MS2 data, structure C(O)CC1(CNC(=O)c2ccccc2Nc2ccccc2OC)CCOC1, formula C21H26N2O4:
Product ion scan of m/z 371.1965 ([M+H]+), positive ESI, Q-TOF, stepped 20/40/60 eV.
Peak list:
{"peaks": [[128.1075, 6, "C7H14NO+"], [154.0655, 6, "C11H8N+"], [155.0730, 5, "C11H9N+"], [183.0684, 29, "C12H9NO+"], [211.0632, 96, "C13H9NO2+"], [226.0868, 100, "C14H12NO2+"], [371.1973, 20, "C21H27N2O4+"]]}
